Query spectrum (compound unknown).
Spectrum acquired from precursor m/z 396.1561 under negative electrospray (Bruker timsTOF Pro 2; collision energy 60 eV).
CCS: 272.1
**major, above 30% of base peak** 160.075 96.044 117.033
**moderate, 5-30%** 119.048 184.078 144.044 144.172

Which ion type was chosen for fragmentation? [M+HCOO]-. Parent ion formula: C21H22N3O5-. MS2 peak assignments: 184.078 C12H10NO-; 160.075 C10H10NO-; 117.033 C8H5O-. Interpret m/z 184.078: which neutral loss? C9H12N2O4. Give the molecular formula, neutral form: C20H21N3O3. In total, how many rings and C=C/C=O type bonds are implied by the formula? 12. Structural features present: amide, urea, benzene ring, furan. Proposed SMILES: CC(NC(=O)CC(NC(N)=O)c1ccccc1)c1cc2ccccc2o1.
